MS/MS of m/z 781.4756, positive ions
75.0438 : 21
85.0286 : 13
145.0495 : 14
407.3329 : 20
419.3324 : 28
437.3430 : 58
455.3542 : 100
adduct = [M+H]+
formula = C42H68O13
fragments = 455.3542 C30H47O3+, 437.3430 C30H45O2+, 419.3324 C30H43O+
np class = Terpenoids > Triterpenoids > Oleanane triterpenoids
smiles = C12(C)CC(O)C34CCC(C)(C)CC3C1(C=CC1C3(C)CCC(OC5OC(C)C(O)C(OC6OC(CO)C(O)C(O)C6O)C5O)C(C)(CO)C3CCC12C)OC4
main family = Apiaceae
instrument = Orbitrap ID-X
collision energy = 15% (normalized)
